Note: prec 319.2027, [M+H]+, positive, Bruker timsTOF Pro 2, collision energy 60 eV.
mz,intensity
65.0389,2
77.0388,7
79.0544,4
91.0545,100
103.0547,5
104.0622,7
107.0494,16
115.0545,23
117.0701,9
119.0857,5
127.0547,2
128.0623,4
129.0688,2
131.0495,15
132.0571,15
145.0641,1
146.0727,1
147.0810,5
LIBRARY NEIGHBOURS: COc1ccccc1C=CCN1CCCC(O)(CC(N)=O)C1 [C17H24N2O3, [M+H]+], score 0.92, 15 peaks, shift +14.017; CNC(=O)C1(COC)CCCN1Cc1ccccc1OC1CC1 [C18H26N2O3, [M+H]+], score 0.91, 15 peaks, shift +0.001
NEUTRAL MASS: 318.1943
CANDIDATE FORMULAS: C15H27FN2O4 (-0.2 ppm), C18H26N2O3 (+3.4 ppm), C16H23FN6 (-4.4 ppm); 18 CHNOPSFCl formulas within 10 ppm
FORMULA: C18H26N2O3
FRAGMENTS: 132.0571 C9H8O+, 131.0495 C9H7O+, 115.0545 C9H7+, 107.0494 C7H7O+, 91.0545 C7H7+
DIAGNOSTIC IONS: 77.0388 = phenyl
SMILES: O(C)c1ccccc1C1(C(=O)N2CCN(CC(C)O)CC2)CC1
NAME: 1-{4-[1-(2-methoxyphenyl)cyclopropanecarbonyl]piperazin-1-yl}propan-2-ol
